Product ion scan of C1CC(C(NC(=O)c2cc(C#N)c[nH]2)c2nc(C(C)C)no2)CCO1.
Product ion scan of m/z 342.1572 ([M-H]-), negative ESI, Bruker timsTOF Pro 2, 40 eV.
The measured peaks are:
| m/z | rel. int. | ion |
|---|---|---|
| 200.083 | 100 | C11H10N3O- |
| 91.031 | 67 | C5H3N2- |
| 230.094 | 34 | C12H12N3O2- |
| 116.026 | 17 | C6H2N3- |
| 226.062 | 12 | C12H8N3O2- |
| 225.078 | 12 | C12H9N4O- |
| 134.036 | 10 | C6H4N3O- |
| 90.023 | 5 | C5H2N2- |
| 118.018 | 4 |  |
| 255.088 | 4 | C13H11N4O2- |
| 96.021 | 4 |  |
| 182.072 | 2 | C11H8N3- |
